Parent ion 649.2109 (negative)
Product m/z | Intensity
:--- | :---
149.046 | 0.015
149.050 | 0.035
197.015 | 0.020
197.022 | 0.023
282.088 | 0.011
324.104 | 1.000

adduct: [2M-H]-
formula: C14H19N3O4S
instrument: Bruker timsTOF Pro 2
collision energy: stepped 20/40/60 eV
ccs: 233.5
